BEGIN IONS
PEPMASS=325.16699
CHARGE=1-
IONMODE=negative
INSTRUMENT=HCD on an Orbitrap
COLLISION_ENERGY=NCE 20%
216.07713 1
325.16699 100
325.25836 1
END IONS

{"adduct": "[M-H]-", "formula": "C18H22N4O2"}
